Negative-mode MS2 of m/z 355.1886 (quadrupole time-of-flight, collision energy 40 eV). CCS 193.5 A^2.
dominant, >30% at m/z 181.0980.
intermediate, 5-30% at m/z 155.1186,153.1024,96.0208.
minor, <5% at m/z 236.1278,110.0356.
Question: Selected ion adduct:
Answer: [M-H]-
Question: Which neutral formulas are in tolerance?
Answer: C18H24N6O2 (-0.6 ppm), C10H28N8O4S (+1.3 ppm), C13H25ClN10 (+1.8 ppm); 44 CHNOPSFCl formulas within 10 ppm
Question: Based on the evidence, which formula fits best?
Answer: C18H24N6O2
Question: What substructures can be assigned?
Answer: amide, urea, benzene ring
Question: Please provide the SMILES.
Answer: O=C(CNC(=O)Nc1cn(Cc2ccccc2)nn1)NC1CCCCC1
